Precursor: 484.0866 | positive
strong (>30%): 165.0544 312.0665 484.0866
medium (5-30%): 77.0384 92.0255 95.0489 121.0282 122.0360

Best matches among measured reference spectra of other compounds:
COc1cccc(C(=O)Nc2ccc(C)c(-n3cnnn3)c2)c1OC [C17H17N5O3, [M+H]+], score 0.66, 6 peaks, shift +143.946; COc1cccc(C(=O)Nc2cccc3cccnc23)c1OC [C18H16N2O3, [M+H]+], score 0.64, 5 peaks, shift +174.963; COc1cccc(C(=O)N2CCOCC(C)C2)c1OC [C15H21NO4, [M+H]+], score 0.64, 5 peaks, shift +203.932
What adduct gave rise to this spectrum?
[M+Na]+
Formula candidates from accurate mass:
C16H20ClF4N3O6 (-0.6 ppm), C22H23NO6S2 (+1.5 ppm), C19H22ClF2N3O4S (-3.0 ppm), C18H20ClF3N5O2P (-4.7 ppm); 170 CHNOPSFCl formulas within 5 ppm
What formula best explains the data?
C22H23NO6S2
Unsaturation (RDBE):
12
Please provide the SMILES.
COc1ccc(S(=O)(=O)C(CNC(=O)c2cccc(OC)c2OC)c2cccs2)cc1
Which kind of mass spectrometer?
Orbitrap ID-X, MSn scans merged into one pseudo-MS2
CE:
stepped or merged NCE 20/30/40/60
